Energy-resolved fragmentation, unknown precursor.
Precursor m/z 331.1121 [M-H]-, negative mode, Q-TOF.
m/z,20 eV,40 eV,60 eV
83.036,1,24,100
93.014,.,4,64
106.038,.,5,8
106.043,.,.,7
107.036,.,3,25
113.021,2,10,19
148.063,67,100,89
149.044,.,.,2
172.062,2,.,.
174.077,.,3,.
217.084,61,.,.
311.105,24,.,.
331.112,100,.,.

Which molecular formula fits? C15H14F2N6O
In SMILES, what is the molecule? Cc1cc(NCCNC(=O)c2ccc(F)cc2F)n2ncnc2n1
Proposed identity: 2,4-difluoro-N-[2-({5-methyl-[1,2,4]triazolo[1,5-a]pyrimidin-7-yl}amino)ethyl]benzamide
